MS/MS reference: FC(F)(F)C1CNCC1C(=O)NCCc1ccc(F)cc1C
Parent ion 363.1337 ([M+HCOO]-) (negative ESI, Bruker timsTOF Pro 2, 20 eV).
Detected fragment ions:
121.039|3
121.043|9
257.109|100 C15H14FN2O-
277.115|20 C15H15F2N2O-
297.122|90 C15H16F3N2O-
317.129|57 C15H17F4N2O-
